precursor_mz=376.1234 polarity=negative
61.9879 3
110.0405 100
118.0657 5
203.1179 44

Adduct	[M+Cl]-
Formula	C19H20FN3O2
Fragments	118.0657 C8H8N-; 110.0405 C6H5FN-
Smiles	CCC(=O)N1CCc2ccc(NC(=O)Nc3ccccc3F)cc2C1
Instrument	Orbitrap ID-X
Collision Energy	60% (normalized)
